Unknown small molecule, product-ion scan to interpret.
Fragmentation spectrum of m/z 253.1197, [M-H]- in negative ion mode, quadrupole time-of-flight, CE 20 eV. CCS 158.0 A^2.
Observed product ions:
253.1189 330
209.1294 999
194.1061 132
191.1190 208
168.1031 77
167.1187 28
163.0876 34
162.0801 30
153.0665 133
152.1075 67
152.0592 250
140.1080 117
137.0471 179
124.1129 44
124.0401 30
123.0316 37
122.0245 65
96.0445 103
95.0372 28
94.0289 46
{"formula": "C12H18N2O4", "smiles": "CCC(C)N(CC(=O)O)C(=O)c1c(C)noc1C"}
